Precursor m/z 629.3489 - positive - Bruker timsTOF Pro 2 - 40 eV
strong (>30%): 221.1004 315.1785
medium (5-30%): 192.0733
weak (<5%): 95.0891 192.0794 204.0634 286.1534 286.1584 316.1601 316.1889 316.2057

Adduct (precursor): [2M+H]+. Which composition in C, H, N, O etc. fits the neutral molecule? C15H21F3N4. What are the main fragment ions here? 315.1785 C15H22F3N4+; 221.1004 C8H12F3N4+; 192.0733 C7H9F3N3+. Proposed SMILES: FC(F)(F)C1CCc2nnc(CNC3CCCC34CC4)n2C1.
